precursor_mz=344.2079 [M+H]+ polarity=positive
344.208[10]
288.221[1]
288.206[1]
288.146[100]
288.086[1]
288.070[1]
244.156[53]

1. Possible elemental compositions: C18H25N5O2 (-0.6 ppm), C10H29N7O4S (+1.3 ppm), C10H27ClFN9O (-1.4 ppm), C13H26ClN9 (+1.9 ppm); 14 CHNOPSFCl formulas within 5 ppm
2. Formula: C18H25N5O2
3. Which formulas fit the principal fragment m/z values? 288.146 C14H18N5O2+, 244.156 C13H18N5+
4. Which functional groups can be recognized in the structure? carbamate, pyridine, pyrazole
5. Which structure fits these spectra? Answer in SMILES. CC(C)(C)OC(=O)N1CCCN(c2cc(-c3ccncc3)[nH]n2)CC1
6. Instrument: Orbitrap ID-X
7. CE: 30% (normalized)
